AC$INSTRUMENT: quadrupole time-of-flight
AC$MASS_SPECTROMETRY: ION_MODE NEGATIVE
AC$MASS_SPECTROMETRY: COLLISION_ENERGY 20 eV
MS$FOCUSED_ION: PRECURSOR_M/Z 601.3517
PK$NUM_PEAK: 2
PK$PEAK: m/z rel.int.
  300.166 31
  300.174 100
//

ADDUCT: [2M-H]-
NEUTRAL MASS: 301.1790
FORMULA: C17H23N3O2
